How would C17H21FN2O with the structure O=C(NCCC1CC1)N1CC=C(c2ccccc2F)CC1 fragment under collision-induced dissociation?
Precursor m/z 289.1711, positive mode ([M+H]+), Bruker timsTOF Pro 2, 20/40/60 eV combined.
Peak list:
dominant (above 30% of base peak):
289.172 [C17H22FN2O+]; 204.082 [C12H11FNO+]; 161.077 [C11H10F+]; 146.053 [C10H7F+]
intermediate (5-30%):
178.103 [C11H13FN+]; 175.056 [C11H8FO+]; 159.061 [C11H8F+]; 145.045 [C10H6F+]; 141.102 [C7H13N2O+]; 133.045 [C9H6F+]; 127.055 [C10H7+]; 109.045 [C7H6F+]
